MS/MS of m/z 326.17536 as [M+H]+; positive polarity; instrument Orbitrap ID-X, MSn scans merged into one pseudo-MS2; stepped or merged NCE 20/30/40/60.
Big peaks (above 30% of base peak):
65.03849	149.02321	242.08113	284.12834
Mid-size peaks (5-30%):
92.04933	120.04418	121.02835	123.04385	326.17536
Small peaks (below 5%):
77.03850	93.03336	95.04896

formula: C20H23NO3
smiles: CC(C)c1cccc(C(C)C)c1NC(=O)c1ccc2c(c1)OCO2
name: N-(2,6-diisopropylphenyl)-1,3-benzodioxole-5-carboxamide
